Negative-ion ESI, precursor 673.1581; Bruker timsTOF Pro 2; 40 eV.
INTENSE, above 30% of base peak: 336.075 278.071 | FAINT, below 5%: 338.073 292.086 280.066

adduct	[2M-H]-
formula	C15H16ClN3O4
fragments	336.075 C15H15ClN3O4-; 292.086 C14H15ClN3O2-; 278.071 C13H13ClN3O2-
groups	carboxylic acid; amide; benzene ring; pyrazole; aryl chloride
smiles	Cc1c(Cl)c(C(=O)NCc2cccc(OCC(=O)O)c2)nn1C
